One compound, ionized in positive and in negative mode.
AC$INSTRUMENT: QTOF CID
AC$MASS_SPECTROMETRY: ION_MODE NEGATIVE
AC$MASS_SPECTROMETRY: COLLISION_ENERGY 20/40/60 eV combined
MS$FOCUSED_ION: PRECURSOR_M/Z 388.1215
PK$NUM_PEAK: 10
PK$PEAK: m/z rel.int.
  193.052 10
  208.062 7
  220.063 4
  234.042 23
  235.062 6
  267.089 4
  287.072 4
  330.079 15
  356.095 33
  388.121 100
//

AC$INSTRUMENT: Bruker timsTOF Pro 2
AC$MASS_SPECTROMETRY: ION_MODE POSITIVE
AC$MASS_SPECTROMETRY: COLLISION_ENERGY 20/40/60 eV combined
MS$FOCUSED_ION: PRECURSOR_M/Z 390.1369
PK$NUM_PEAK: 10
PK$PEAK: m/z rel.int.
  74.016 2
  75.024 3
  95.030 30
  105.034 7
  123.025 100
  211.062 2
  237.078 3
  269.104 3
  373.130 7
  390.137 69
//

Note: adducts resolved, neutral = 389.1288 from 388.1215 as [M-H]-; 389.1296 from 390.1369 as [M+H]+.
What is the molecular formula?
C21H16FN5O2
Formula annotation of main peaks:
from the [M-H]- precursor, 356.095 C20H11FN5O-, 330.079 C18H9FN5O-, 234.042 C12H4N5O-, 208.062 C11H6N5-, 193.052 C11H5N4-
Write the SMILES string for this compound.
c12nc3ccccc3nc1c(C#N)c(NC(=O)c1ccc(F)cc1)n2CCOC
Assigned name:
N-[3-cyano-1-(2-methoxyethyl)-1H-pyrrolo[2,3-b]quinoxalin-2-yl]-4-fluorobenzamide
